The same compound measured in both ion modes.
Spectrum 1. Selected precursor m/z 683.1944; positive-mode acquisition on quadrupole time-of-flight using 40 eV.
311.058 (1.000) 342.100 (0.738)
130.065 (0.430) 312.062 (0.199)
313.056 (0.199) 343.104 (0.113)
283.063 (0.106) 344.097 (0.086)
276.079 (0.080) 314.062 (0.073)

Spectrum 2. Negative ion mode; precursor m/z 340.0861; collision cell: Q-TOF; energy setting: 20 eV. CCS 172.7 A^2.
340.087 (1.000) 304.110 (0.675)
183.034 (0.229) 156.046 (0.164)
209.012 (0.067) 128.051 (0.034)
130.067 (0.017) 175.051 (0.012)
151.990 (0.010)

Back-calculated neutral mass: 341.0936 from 683.1944 as [2M+H]+; 341.0934 from 340.0861 as [M-H]-.
Formula: C18H16ClN3O2
Fragments: from the [M-H]- precursor, 304.110 C18H14N3O2-, 209.012 C9H6ClN2O2-, 183.034 C8H8ClN2O-, 156.046 C10H6NO-, 128.051 C9H6N-
Smiles: CNC(=O)c1ccc(Cl)c(NC(=O)Cc2c[nH]c3ccccc23)c1
